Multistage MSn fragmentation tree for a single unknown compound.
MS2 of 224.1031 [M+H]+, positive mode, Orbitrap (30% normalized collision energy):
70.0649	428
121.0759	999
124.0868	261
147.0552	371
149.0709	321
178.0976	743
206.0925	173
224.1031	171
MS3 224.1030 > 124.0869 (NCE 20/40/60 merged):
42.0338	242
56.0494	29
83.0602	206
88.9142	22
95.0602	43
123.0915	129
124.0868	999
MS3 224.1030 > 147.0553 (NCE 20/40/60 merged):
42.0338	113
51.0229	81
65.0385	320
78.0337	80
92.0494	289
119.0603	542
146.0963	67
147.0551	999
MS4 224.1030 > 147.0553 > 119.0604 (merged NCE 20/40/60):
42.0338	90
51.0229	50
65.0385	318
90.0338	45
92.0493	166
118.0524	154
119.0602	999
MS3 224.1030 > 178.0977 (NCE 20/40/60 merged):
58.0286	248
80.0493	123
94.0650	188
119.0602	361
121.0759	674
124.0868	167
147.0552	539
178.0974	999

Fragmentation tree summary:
C10H14N3O3+ -(C4H4O3)-> C6H10N3+
C10H14N3O3+ -(C2H7NO2)-> C8H7N2O+ -(CO)-> C7H7N2+
C10H14N3O3+ -(CH2O2)-> C9H12N3O+
formula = C10H13N3O3
smiles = CN1C(=O)CC(C(=O)O)C1c1cnn(C)c1
